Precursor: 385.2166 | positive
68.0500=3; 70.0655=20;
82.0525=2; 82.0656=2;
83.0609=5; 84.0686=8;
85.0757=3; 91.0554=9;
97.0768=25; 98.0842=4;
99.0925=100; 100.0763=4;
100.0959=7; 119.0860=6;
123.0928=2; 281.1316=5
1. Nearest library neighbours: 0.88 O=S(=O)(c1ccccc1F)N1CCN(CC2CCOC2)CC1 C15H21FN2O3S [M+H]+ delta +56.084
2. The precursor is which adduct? [M+H]+
3. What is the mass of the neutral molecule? 384.2083
4. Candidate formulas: C19H32N2O4S (+2.7 ppm), C17H34FO6P (+4.2 ppm), C12H29FN8O3S (+6.7 ppm); 62 CHNOPSFCl formulas within 10 ppm
5. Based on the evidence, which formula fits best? C19H32N2O4S
6. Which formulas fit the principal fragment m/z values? 99.0925 C5H11N2+; 97.0768 C5H9N2+; 70.0655 C4H8N+
7. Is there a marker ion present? 91.0554 = benzyl/tropylium
8. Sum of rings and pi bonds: 5
9. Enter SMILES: c1cc(S(=O)(=O)N2CCN(CC(O)COC(C)C)CC2)ccc1CCC
10. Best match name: 1-(propan-2-yloxy)-3-[4-(4-propylbenzenesulfonyl)piperazin-1-yl]propan-2-ol
11. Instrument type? Bruker timsTOF Pro 2
12. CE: 60 eV
13. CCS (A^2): 197.2
